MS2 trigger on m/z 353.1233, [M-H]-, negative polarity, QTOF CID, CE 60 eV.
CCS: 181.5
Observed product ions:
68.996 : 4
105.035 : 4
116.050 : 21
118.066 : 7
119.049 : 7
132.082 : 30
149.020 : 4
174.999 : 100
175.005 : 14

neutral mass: 354.1304
candidate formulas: C16H17F3N4O2 (+0.6 ppm), C19H24F2S2 (+5.2 ppm), C17H26Cl2F2O (-6.5 ppm), C8H18F4N6O5 (+8.7 ppm); 81 CHNOPSFCl formulas within 10 ppm
formula: C16H17F3N4O2
fragments: 132.082 C9H10N-; 119.049 C8H7O-; 118.066 C8H8N-; 116.050 C8H6N-; 68.996 CF3-
groups: urea; benzene ring; morpholine; pyrazole; trifluoromethyl
smiles: Cn1cc(NC(=O)N2CCOC(c3ccccc3)C2)c(C(F)(F)F)n1
name: N-[1-methyl-3-(trifluoromethyl)-1H-pyrazol-4-yl]-2-phenylmorpholine-4-carboxamide
